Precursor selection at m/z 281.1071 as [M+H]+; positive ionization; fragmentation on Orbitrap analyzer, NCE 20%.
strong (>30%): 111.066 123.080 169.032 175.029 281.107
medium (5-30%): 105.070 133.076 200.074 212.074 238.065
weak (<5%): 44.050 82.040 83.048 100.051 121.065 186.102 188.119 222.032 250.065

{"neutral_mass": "280.0994", "formula": "C12H16N4O2S", "rdbe": "7", "smiles": "Cc1ccc(S(=O)(=O)N(C)Cc2ncn[nH]2)c(C)c1"}
